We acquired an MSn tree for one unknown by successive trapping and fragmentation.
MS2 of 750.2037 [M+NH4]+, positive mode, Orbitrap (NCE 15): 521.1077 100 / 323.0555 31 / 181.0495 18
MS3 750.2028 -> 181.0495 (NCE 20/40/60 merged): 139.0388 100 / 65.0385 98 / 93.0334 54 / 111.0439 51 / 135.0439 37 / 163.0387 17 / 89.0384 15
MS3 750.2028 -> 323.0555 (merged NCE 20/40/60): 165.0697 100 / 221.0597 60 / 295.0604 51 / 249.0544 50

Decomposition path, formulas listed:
C37H36NO16+ -(C28H27NO12)-> C9H9O4+
C37H36NO16+ -(C19H25NO10)-> C18H11O6+
FORMULA	C37H32O16
CLASS	2-arylbenzofuran flavonoids
SMILES	COC(=O)C(Cc1ccc(O)c(O)c1)OC(=O)C1c2c(C=CC(=O)OC(Cc3ccc(O)c(O)c3)C(=O)O)ccc(O)c2OC1c1ccc(O)c(O)c1
NAME	9''-Methyl salvianolate B
